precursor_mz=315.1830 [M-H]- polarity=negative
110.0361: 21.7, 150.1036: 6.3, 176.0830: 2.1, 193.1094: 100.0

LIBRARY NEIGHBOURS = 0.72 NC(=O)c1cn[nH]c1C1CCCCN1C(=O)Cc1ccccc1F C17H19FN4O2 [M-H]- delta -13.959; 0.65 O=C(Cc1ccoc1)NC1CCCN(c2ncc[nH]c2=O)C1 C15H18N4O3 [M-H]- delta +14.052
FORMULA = C17H24N4O2
FRAGMENTS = 193.1094 C9H13N4O-; 150.1036 C8H12N3-; 110.0361 C4H4N3O-
GROUPS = amide, piperidine, pyrazole
SMILES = NC(=O)c1cn[nH]c1C1CCCCN1C(=O)CC1=CCCCC1
INSTRUMENT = Bruker timsTOF Pro 2
COLLISION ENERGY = 40 eV
CCS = 174.9
